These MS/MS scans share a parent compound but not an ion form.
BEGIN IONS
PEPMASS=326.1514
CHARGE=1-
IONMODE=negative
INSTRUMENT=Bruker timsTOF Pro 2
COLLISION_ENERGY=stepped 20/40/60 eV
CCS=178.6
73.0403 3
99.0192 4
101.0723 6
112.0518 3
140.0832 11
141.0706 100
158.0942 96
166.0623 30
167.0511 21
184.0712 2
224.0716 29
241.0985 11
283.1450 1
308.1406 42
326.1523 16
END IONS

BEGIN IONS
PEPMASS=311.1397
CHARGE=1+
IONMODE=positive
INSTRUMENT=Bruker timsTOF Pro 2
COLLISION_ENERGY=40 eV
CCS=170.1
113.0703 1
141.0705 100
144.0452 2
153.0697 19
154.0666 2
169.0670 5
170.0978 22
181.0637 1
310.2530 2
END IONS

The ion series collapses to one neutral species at 327.1587 from 326.1514 as [M-H]-; 327.1590 from 311.1397 as [M+H-NH3]+.
- Identify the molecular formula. C18H21N3O3
- For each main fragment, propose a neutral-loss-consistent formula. from the [M+H-NH3]+ precursor, 170.0978 C12H12N+, 169.0670 C12H9O+, 153.0697 C12H9+, 141.0705 C11H9+
- Top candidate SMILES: CCN(CC(N)=O)C(=O)CNC(=O)Cc1cccc2ccccc12
- Name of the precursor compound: N-(carbamoylmethyl)-N-ethyl-2-[2-(naphthalen-1-yl)acetamido]acetamide
